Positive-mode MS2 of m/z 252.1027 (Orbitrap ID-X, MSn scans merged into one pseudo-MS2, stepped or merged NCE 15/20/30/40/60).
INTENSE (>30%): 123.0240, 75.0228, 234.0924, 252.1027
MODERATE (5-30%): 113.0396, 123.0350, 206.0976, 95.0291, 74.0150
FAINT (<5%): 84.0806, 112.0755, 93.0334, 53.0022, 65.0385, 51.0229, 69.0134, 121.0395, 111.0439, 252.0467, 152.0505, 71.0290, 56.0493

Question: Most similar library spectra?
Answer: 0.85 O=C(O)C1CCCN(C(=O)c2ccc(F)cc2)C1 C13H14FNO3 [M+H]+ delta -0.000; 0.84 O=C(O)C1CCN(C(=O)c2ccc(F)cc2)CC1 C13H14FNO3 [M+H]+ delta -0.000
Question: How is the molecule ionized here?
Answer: [M+H]+
Question: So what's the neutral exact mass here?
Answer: 251.0958
Question: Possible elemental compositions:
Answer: C9H13N7S (+0.4 ppm), C11H16F3NS (-0.5 ppm), C13H14FNO3 (-1.4 ppm), C7H15FN5O2P (+2.7 ppm), C8H14F5NO2 (+3.8 ppm); 10 CHNOPSFCl formulas within 5 ppm
Question: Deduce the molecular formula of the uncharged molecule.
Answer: C13H14FNO3
Question: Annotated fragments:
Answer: 234.0924 C13H13FNO2+, 206.0976 C12H13FNO+, 123.0240 C7H4FO+, 95.0291 C6H4F+, 75.0228 C6H3+
Question: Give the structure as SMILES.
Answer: O=C(O)C1CCCN(C(=O)c2ccccc2F)C1
